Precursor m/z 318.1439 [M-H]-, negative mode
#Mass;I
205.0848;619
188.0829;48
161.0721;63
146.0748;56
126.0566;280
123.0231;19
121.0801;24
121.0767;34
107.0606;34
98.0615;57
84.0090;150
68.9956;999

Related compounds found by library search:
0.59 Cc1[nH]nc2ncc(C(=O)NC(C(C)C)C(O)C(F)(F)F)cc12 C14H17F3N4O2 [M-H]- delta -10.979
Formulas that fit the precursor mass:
C14H20F3N3O2 (+1.3 ppm), C12H25N5OS2 (+3.5 ppm), C16H27ClFNS (-7.8 ppm); 31 CHNOPSFCl formulas within 10 ppm
Q: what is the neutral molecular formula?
C14H20F3N3O2
What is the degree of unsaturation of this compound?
5
Propose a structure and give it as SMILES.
CC(C)C(NC(=O)c1cc(C2CC2)n(C)n1)C(O)C(F)(F)F
Instrument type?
Bruker timsTOF Pro 2
Which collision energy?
60 eV
Collision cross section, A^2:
172.7
